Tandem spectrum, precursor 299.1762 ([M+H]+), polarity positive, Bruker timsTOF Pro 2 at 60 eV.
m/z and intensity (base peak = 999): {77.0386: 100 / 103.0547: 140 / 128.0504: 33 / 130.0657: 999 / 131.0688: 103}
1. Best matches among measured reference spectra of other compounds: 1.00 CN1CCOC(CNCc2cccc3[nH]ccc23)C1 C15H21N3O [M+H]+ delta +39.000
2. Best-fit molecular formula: C18H22N2O2
3. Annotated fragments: 130.0657 C9H8N+, 128.0504 C9H6N+, 77.0386 C6H5+
4. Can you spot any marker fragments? 77.0386 = phenyl
5. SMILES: O=C(CCc1ccc2[nH]ccc2c1)N1CC(C2CCOC2)C1
